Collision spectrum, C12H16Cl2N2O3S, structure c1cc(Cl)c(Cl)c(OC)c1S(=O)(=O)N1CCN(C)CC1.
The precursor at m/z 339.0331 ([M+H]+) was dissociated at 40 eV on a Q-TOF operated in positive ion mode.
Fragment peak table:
m/z RelativeIntensity annotation
58.0653 3 C3H8N+
70.0654 7 C4H8N+
84.0684 3 C4H8N2+
99.0918 27 C5H11N2+
100.0999 100 C5H12N2+
111.0001 4 C6H4Cl+
190.9674 5
CCS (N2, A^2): 171.1
